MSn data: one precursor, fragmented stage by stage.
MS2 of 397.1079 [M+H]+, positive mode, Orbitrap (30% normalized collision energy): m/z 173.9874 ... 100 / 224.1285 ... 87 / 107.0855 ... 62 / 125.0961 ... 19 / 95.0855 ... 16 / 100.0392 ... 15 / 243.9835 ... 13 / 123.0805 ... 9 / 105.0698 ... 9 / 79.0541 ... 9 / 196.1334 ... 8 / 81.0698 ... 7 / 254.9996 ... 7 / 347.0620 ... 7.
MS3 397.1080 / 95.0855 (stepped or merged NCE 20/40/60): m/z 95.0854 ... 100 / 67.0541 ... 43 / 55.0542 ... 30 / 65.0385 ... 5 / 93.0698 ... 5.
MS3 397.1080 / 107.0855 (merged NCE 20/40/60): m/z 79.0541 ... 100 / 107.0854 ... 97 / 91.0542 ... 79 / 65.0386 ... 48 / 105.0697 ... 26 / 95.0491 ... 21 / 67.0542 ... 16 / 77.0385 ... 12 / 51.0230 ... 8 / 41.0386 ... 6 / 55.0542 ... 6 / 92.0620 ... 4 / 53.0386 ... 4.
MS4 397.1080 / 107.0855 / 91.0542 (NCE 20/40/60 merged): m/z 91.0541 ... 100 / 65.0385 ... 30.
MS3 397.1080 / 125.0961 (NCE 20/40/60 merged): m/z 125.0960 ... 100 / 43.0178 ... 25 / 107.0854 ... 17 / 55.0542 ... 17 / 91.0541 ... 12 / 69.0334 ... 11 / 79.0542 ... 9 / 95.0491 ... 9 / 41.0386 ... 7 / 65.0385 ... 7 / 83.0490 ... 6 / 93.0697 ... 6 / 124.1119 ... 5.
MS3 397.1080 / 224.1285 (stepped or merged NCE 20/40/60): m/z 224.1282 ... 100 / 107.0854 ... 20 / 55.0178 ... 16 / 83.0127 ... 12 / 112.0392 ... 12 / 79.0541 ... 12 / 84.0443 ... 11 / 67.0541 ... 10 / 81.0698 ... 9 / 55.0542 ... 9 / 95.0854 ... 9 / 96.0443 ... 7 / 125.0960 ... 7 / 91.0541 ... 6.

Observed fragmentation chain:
C19H23Cl2N2O3+, minus C12H12Cl2N2O3 gives C7H11+
C19H23Cl2N2O3+, minus C11H12Cl2N2O3 gives C8H11+, minus CH4 gives C7H7+
C19H23Cl2N2O3+, minus C11H10Cl2N2O2 gives C8H13O+
C19H23Cl2N2O3+, minus C7H5Cl2N gives C12H18NO3+
formula: C19H22Cl2N2O3
smiles: O=C(C1CC(=O)N(c2cc(Cl)cc(Cl)c2)C1)N1CC(C2CCOCC2)C1
